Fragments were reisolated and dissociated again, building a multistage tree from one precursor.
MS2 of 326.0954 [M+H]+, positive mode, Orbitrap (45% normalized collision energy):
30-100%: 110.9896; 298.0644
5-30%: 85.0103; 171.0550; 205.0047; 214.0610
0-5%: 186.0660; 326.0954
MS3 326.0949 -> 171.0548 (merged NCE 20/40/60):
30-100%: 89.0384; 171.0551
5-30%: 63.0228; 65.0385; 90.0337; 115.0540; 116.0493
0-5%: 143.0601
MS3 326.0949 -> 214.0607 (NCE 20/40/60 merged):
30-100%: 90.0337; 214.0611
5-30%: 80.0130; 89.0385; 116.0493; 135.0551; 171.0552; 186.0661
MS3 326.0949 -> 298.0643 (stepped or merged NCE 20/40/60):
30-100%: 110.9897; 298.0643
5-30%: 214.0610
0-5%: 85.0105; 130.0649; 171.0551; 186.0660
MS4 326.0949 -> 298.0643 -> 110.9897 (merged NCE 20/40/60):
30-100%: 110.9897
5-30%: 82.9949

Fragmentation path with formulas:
C17H16N3O2S+ -(C7H9NOS)-> C10H7N2O+
C17H16N3O2S+ -(C6H8S)-> C11H8N3O2+
C17H16N3O2S+ -(C2H4)-> C15H12N3O2S+ -(C10H9N3O)-> C5H3OS+
{"formula": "C17H15N3O2S", "smiles": "CCOc1ccc(-c2cccc(NC(=O)c3cccs3)c2)nn1", "name": "N-[3-(6-ethoxypyridazin-3-yl)phenyl]thiophene-2-carboxamide"}
